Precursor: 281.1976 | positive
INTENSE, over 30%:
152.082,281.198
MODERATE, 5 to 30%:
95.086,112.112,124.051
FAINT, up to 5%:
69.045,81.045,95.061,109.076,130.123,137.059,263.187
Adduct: [M+H]+
Neutral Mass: 280.1899
Formula: C14H24N4O2
Precursor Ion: C14H25N4O2+
Fragments: 263.187 C14H23N4O+; 152.082 C7H10N3O+; 124.051 C5H6N3O+; 112.112 C7H14N+; 109.076 C6H9N2+; 95.086 C7H11+
Smiles: C(C)c1nn(C)cc1NC(=O)NCC1(O)CCCCC1
Instrument: Bruker timsTOF Pro 2
Collision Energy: stepped 20/40/60 eV
Ccs: 173.9
